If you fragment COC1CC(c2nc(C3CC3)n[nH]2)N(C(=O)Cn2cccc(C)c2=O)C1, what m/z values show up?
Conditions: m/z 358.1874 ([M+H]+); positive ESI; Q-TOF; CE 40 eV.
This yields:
peak|mz|int
1|92.050|24
2|94.066|6
3|100.076|8
4|110.072|39
5|122.061|87
6|136.088|13
7|150.056|100
8|160.088|13
9|177.114|15
10|209.140|45
